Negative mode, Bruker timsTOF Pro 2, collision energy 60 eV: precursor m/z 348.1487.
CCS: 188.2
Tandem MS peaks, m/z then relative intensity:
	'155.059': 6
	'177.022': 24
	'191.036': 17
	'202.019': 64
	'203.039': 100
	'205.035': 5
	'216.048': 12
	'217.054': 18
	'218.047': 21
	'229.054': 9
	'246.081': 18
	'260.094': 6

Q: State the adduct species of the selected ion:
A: [M-H]-
Q: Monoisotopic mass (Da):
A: 349.1557
Q: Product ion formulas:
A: 246.081 C13H13ClN3-, 229.054 C13H10ClN2-, 218.047 C11H9ClN3-, 217.054 C12H10ClN2-, 203.039 C11H8ClN2-, 202.019 C10H5ClN3-, 191.036 C10H8ClN2-, 177.022 C9H6ClN2-
Q: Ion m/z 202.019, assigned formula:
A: C10H5ClN3-
Q: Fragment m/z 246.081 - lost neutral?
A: C5H10O2
Q: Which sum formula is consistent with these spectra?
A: C18H24ClN3O2
Q: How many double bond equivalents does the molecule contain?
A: 8
Q: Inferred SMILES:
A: CCOCC(O)CN1CCCC1c1nc(-c2ccc(Cl)cc2)c[nH]1
